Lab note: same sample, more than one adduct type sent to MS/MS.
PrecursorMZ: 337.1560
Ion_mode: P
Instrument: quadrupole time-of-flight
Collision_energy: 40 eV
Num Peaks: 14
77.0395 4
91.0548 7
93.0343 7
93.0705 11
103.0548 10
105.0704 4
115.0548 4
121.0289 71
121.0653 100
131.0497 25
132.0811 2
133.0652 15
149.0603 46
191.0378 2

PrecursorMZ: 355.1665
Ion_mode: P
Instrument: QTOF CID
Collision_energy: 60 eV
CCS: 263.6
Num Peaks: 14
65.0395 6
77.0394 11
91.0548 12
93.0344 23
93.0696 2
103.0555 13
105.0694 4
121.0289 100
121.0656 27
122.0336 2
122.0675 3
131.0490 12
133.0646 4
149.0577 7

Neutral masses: 354.1593 from 337.1560 as [M+H-H2O]+, 354.1592 from 355.1665 as [M+H]+.
1. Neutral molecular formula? C20H22N2O4
2. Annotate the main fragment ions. from the [M+H]+ precursor, 131.0490 C9H7O+, 121.0656 C8H9O+, 121.0289 C7H5O2+, 103.0555 C8H7+, 93.0344 C6H5O+
3. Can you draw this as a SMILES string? CCOc1ccccc1C(=O)NCC(=O)NC1c2ccccc2CC1O
4. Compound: 2-[(2-ethoxyphenyl)formamido]-N-(2-hydroxy-2,3-dihydro-1H-inden-1-yl)acetamide
